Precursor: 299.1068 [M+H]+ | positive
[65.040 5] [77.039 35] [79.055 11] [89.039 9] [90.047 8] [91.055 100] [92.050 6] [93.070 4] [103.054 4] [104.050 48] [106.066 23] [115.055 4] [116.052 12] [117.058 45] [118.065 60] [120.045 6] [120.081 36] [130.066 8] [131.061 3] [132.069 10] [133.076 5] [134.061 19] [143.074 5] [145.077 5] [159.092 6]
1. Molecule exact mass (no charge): 298.0987
2. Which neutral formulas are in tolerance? C13H18N2O4S (+2.7 ppm), C15H20Cl2N2 (-2.8 ppm), C12H21F2O2PS (+9.2 ppm); 42 CHNOPSFCl formulas within 10 ppm
3. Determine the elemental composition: C13H18N2O4S
4. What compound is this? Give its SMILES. COC(=O)CNc1cccc(S(=O)(=O)NC2CC2)c1C
5. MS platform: Bruker timsTOF Pro 2
6. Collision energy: 60 eV
7. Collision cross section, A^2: 171.6
